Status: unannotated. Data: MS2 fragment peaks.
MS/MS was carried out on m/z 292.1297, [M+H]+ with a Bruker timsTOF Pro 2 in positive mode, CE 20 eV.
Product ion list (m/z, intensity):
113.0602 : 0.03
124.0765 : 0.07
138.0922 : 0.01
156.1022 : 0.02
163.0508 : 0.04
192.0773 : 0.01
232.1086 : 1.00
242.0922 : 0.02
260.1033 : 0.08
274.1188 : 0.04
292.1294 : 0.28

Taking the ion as [M+H]+, the neutral mass is 292.1297 - 1.0073 = 291.1224 Da.
24 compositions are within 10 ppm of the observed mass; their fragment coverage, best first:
C14H17N3O4 +1.8 ppm, 99%
C8H18N7O3P +5.3 ppm, 97%
C11H18FN3O5 -2.1 ppm, 95%
C9H18ClN7O2 +4.7 ppm, 95%
C12H19F2N3OS +2.5 ppm, 92%
With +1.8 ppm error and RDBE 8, C14H17N3O4 fits the fragments better than the alternatives.
Assigned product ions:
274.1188 C14H16N3O3+, loss of water (H2O)
260.1033 C13H14N3O3+, loss of methanol (CH4O)
232.1086 C12H14N3O2+, loss of C2H4O2
163.0508 C8H7N2O2+, loss of C6H11NO2
124.0765 C7H10NO+, loss of C7H8N2O3
Proposed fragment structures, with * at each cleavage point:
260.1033 *C(=O)C1(NCCn2c(=O)oc3cccnc32)CCC1
232.1086 *C1(NCCn2c(=O)oc3cccnc32)CCC1
163.0508 *CCn1c(=O)oc2cccnc21
124.0765 *CCNC1(C(*)=O)CCC1
Pretty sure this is COC(=O)C1(NCCn2c(=O)oc3cccnc32)CCC1 - formula checks out as C14H17N3O4.
